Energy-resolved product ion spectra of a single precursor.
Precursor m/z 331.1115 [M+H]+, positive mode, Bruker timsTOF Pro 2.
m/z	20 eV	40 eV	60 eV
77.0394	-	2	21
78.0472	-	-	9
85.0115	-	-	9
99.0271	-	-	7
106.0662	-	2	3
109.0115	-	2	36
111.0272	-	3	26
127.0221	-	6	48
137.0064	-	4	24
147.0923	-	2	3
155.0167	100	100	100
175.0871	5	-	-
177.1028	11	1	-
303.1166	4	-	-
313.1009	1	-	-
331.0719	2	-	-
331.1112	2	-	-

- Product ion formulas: 177.1028 C10H13N2O+; 155.0167 C7H7O2S+; 137.0064 C7H5OS+; 127.0221 C6H7OS+; 111.0272 C6H7S+; 109.0115 C6H5S+; 77.0394 C6H5+
- Give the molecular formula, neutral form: C17H18N2O3S
- Deduced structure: Cc1sc(C(=O)O)cc1CN1CCNC(=O)C1c1ccccc1
- Which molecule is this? 5-methyl-4-[(3-oxo-2-phenylpiperazin-1-yl)methyl]thiophene-2-carboxylic acid
